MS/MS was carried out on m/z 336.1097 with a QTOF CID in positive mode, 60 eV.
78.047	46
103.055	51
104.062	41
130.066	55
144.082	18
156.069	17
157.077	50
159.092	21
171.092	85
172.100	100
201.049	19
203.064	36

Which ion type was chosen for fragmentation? [M+H]+
From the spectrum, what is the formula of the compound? C15H15F2N5S
Assign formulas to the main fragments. 171.092 C11H11N2+; 157.077 C10H9N2+; 103.055 C8H7+
What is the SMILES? Cc1cc(-n2ccnc2)ccc1CSc1nnc(C(F)F)n1C
